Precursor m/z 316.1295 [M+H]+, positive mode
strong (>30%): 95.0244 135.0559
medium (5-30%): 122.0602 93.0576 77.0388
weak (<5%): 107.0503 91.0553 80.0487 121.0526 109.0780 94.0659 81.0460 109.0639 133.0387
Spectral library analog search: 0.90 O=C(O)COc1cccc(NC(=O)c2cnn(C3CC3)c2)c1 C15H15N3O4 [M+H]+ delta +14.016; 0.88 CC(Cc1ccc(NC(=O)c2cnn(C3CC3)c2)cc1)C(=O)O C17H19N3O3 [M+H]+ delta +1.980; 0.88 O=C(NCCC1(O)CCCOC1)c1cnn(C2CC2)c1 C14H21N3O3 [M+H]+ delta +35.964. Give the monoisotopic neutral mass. 315.1219. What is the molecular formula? C16H17N3O4. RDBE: 10. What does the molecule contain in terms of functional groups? carboxylic acid; amide; benzene ring; pyrazole. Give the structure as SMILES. Cc1cc(OCC(=O)O)ccc1NC(=O)c1cnn(C2CC2)c1. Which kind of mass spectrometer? Bruker timsTOF Pro 2. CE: 60 eV. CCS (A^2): 181.0.
